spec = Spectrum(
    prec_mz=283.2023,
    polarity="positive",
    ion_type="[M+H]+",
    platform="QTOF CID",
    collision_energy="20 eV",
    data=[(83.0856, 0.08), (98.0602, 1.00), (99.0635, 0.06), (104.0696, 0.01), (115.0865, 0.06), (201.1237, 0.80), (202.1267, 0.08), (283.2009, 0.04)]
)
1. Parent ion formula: C15H27N2O3+
2. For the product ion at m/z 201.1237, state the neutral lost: C6H10
3. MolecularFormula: C15H26N2O3
4. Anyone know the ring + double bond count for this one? 4
5. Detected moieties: amide; lactam
6. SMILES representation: C1CCCCC1OC(CC)C(=O)NC1CC(=O)N(C)C1
